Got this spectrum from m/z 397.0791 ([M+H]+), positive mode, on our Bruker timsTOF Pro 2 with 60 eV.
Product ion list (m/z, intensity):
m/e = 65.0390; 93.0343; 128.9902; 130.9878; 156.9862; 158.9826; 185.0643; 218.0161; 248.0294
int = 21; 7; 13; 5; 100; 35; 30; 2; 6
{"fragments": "128.9902 C6H3ClF+; 65.0390 C5H5+", "formula": "C18H18ClFN2O3S", "smiles": "O=C(Nc1ccc(S(=O)(=O)NC2CCCC2)cc1)c1ccc(Cl)cc1F"}
